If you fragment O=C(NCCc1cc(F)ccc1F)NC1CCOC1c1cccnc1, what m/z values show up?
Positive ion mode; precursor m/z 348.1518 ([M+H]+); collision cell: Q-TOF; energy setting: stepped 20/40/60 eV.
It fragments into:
strong (>30%): 148.076 348.153
medium (5-30%): 92.050 118.065 120.081 130.066 135.092 141.052 147.092 165.103 191.082
